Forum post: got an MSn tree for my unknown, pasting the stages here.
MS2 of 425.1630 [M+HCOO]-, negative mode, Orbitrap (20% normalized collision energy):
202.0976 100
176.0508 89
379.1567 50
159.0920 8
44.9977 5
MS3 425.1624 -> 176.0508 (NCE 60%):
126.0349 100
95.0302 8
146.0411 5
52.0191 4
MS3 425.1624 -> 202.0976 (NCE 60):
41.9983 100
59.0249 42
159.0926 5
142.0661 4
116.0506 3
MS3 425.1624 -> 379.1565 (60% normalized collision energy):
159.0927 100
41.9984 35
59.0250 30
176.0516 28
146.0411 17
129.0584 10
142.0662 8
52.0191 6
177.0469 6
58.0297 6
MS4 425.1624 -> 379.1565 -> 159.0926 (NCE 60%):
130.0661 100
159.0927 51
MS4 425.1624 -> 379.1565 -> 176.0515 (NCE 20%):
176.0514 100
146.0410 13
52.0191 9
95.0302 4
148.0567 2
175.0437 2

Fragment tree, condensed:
C22H22FN4O4- -(C11H10FNO3)-> C11H12N3O-
C22H22FN4O4- -(CH2O2)-> C21H20FN4O2- -(C11H9FN2O2)-> C10H11N2-
C22H22FN4O4- -(CH2O2)-> C21H20FN4O2- -(C11H13N3O)-> C10H7FNO-
Question: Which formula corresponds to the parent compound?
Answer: C21H21FN4O2
Question: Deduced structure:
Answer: O=C(NCCc1c[nH]c2ccccc12)NC1CC(=O)N(c2ccc(F)cc2)C1
